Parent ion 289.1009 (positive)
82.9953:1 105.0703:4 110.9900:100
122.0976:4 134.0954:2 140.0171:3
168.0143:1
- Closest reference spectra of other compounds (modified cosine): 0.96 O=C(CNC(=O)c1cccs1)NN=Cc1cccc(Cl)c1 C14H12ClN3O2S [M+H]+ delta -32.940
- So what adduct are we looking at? [M+H]+
- Neutral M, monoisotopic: 288.0932
- Deduce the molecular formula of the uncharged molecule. C15H16N2O2S
- What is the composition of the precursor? C15H17N2O2S+
- Key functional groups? amide; benzene ring; thiophene
- 2D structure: Cc1cccc(C)c1NC(=O)CNC(=O)c1cccs1
- Instrument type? Bruker timsTOF Pro 2
- Energy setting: 40 eV
- Collision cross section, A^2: 234.0
